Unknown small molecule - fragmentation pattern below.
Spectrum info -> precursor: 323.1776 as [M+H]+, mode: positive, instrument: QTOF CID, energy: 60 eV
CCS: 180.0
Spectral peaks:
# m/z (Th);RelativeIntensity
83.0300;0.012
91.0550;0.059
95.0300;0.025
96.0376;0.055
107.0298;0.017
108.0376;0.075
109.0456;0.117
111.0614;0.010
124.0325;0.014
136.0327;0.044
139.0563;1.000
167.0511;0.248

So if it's [M+H]+, the molecule itself is 323.1776 - 1.0073 = 322.1703 Da.
formula_candidates=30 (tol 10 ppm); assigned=C17H23FN2O3; error=+3.3 ppm; rdbe=7
With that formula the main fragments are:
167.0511 C9H8FO2+, loss of C8H16N2O
139.0563 C8H8FO+, loss of C9H16N2O2
136.0327 C8H5FO+, loss of C9H19N2O2
109.0456 C7H6F+, loss of C10H18N2O3; fluorobenzyl
108.0376 C7H5F+, loss of C10H19N2O3
96.0376 C6H5F+, loss of C11H19N2O3
Likely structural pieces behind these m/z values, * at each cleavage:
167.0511 *Cc1ccc(C(=O)OC)cc1F
139.0563 *Cc1ccc(C(*)=O)cc1F
136.0327 *Cc1ccc(C(*)=O)cc1F
109.0456 *Cc1ccc(*)cc1F
Annotation: CCNC(=O)C1CCCN(Cc2ccc(C(=O)OC)cc2F)C1, C17H23FN2O3
